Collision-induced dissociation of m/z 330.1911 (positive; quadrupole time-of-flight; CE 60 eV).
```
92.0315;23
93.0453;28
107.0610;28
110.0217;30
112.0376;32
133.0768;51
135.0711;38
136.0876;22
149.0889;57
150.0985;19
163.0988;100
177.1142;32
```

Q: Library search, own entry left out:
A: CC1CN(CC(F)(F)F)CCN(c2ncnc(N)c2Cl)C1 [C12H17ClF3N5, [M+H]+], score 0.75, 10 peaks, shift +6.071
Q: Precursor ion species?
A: [M+H]+
Q: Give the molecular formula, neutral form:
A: C15H22F3N5
Q: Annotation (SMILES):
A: CC1CN(CC(F)(F)F)CCN(c2cc(NC3CC3)ncn2)C1
